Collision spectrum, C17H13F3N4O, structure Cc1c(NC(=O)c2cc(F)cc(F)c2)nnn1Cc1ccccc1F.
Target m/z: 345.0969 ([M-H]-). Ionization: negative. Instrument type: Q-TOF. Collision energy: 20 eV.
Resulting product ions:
Mass:
93.0146 113.0209 116.0507 130.0662 157.0773 167.0191 168.0258 175.0679 176.0514 183.0563 194.0422 208.0456 221.0529 249.0833 256.0571 270.0734 277.0783 297.0841 317.0904 345.0961
height:
8 100 44 31 85 9 9 62 5 7 85 79 37 5 7 12 5 38 74 39
ion:
[C6H2F-] [C6H3F2-] - - [C10H9N2-] - - [C10H8FN2-] - - - - - - - - - - - [C17H12F3N4O-]
